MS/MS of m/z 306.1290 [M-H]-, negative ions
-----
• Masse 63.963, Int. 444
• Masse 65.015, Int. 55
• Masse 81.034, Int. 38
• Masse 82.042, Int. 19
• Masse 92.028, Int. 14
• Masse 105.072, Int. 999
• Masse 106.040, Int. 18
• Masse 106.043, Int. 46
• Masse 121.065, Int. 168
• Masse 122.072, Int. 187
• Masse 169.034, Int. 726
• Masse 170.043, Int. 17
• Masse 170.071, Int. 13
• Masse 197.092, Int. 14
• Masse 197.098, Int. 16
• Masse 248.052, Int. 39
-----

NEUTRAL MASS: 307.1354
CANDIDATE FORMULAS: C12H19F6NO (-2.6 ppm), C13H26NO3PS (-2.7 ppm), C15H21N3O2S (+2.7 ppm); 32 CHNOPSFCl formulas within 10 ppm
FORMULA: C15H21N3O2S
FRAGMENTS: 169.034 C8H9O2S-, 105.072 C8H9-, 63.963 O2S-
RDBE: 7
SMILES: CCc1ccc(S(=O)(=O)Nc2ccnn2C(C)(C)C)cc1
INSTRUMENT: Bruker timsTOF Pro 2
COLLISION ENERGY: 60 eV
CCS: 174.2
